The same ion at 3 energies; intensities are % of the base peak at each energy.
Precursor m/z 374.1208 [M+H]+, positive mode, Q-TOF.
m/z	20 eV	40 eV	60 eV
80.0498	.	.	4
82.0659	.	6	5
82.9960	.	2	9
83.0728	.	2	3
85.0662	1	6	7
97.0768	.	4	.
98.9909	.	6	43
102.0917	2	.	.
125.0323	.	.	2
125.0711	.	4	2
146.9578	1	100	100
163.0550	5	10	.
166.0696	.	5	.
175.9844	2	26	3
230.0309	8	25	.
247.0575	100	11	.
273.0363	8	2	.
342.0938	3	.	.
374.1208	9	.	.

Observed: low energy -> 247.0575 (C9H15N2O2S2+) base peak; high energy -> 146.9578 (C4H3O2S2+) base peak.
What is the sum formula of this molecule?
C15H23N3O4S2
Structure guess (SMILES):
COC1CC(NC(=O)NCC2CCN(S(=O)(=O)c3cccs3)C2)C1
